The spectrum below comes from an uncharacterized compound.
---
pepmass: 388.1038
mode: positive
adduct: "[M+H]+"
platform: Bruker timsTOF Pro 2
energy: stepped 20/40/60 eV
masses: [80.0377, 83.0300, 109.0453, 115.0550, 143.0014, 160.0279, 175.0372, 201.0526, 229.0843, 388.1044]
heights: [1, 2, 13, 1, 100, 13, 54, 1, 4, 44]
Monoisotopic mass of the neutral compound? 387.0961. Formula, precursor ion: C17H18ClF3N3O2+. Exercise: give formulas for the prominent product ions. 229.0843 C12H12F3O+, 175.0372 C8H6F3O+. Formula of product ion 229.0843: C12H12F3O+. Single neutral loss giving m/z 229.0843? C5H6ClN3O. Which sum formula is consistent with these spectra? C17H17ClF3N3O2. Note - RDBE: 9. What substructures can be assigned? amide, benzene ring, pyrazole, trifluoromethyl, aryl chloride. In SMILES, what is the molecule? Cn1cc(Cl)c(C(=O)NCC2(c3cccc(OC(F)(F)F)c3)CCC2)n1.
